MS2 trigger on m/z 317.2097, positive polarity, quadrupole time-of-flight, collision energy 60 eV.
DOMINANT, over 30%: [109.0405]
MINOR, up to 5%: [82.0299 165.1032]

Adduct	[M+H]+
Candidate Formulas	C14H29N4O2P (-1.2 ppm), C15H29ClN4O (-1.8 ppm), C16H24N6O (+4.0 ppm), C16H32N2S2 (+5.5 ppm), C13H28N6OS (-6.7 ppm); 16 CHNOPSFCl formulas within 10 ppm
Formula	C16H24N6O
Fragments	165.1032 C9H13N2O+, 109.0405 C5H5N2O+, 82.0299 C4H4NO+
Rdbe	8
Groups	amide; pyrrolidine; pyrazole
Name	3-[(2S)-1-(1-butyl-3-methyl-1H-pyrazole-4-carbonyl)pyrrolidin-2-yl]-5-methyl-1H-1,2,4-triazole
Smiles	CCCCn1cc(C(=O)N2CCCC2c2n[nH]c(C)n2)c(C)n1
